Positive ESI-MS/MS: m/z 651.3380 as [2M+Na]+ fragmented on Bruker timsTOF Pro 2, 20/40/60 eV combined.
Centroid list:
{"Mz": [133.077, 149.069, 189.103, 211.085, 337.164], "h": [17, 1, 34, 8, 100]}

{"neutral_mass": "314.1743", "formula": "C17H22N4O2", "fragments": "337.164 C17H22N4NaO2+; 211.085 C11H12N2NaO+; 189.103 C11H13N2O+; 133.077 C8H9N2+", "smiles": "c1ccc2c(c1)NC(=O)C(C)CN2Cc1noc(C(C)(C)C)n1"}
